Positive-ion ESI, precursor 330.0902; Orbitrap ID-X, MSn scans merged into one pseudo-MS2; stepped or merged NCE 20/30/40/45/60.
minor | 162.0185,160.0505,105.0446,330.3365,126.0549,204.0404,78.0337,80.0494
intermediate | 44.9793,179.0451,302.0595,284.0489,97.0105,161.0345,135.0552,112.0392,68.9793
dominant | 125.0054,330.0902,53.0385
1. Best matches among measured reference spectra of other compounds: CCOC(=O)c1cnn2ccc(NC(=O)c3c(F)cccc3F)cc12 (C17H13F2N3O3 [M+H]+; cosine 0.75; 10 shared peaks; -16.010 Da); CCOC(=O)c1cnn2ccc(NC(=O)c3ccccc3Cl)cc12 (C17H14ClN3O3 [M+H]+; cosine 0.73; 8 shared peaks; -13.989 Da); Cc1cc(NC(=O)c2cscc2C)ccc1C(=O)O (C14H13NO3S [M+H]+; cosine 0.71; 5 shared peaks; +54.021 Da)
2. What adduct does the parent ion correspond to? [M+H]+
3. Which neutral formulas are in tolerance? C13H19ClF3NOS (+0.4 ppm), C17H8FN7 (+1.2 ppm), C16H15N3O3S (-1.5 ppm), C9H15N9OS2 (-3.6 ppm); 37 CHNOPSFCl formulas within 5 ppm
4. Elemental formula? C16H15N3O3S
5. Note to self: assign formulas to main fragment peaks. 302.0595 C14H12N3O3S+; 284.0489 C14H10N3O2S+; 161.0345 C8H5N2O2+; 125.0054 C6H5OS+; 97.0105 C5H5S+
6. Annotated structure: CCOC(=O)c1cnn2ccc(NC(=O)c3cc(C)cs3)cc12
